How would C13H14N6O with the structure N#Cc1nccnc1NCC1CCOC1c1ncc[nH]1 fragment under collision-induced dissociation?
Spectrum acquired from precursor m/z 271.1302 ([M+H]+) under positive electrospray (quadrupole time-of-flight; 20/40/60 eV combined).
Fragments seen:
79.0298 : 8% <C4H3N2+> / 82.0530 : 5% <C4H6N2+> / 106.0529 : 8% <C6H6N2+> / 107.0605 : 10% <C6H7N2+> / 108.0685 : 17% <C6H8N2+> / 109.0761 : 12% <C6H9N2+> /
119.0611 : 7% <C7H7N2+> / 121.0767 : 24% <C7H9N2+> / 133.0514 : 26% <C6H5N4+> / 139.0871 : 100% <C7H11N2O+> / 151.0875 : 6% <C8H11N2O+> / 271.1313 : 37% <C13H15N6O+>
CCS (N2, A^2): 157.9
